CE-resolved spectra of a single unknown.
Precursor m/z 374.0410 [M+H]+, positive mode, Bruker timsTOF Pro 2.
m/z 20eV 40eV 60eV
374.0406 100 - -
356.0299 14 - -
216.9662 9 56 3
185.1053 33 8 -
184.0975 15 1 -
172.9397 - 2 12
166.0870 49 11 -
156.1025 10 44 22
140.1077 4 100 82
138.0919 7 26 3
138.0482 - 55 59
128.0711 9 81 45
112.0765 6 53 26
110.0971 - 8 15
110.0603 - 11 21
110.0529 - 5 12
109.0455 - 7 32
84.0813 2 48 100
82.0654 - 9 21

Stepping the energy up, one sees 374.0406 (C15H18BrFNO4+) lose its lead to 84.0813 (C5H10N+).
1. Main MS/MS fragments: 356.0299 C15H16BrFNO3+, 216.9662 C8H7BrFO+, 185.1053 C9H15NO3+, 172.9397 C6H3BrF+, 156.1025 C8H14NO2+, 140.1077 C8H14NO+, 138.0919 C8H12NO+, 138.0482 C8H7FO+
2. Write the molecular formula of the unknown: C15H17BrFNO4
3. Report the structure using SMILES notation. CC(Oc1ccc(F)cc1Br)C(=O)N1CCCC(C(=O)O)C1
